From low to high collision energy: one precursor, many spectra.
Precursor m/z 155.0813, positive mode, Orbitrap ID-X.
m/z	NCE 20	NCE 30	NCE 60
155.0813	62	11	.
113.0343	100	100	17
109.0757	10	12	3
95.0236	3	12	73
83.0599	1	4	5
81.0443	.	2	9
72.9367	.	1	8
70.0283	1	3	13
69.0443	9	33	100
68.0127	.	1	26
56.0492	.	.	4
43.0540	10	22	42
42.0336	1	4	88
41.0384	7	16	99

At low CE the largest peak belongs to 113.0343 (C4H5N2O2+); by high CE, 69.0443 (C3H5N2+) is largest.
- What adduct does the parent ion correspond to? [M+H]+
- Formula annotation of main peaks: 113.0343 C4H5N2O2+, 109.0757 C6H9N2+, 95.0236 C4H3N2O+, 69.0443 C3H5N2+, 43.0540 C3H7+, 41.0384 C3H5+
- Elemental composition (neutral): C7H10N2O2
- Give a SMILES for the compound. CCCn1cc(C(=O)O)cn1
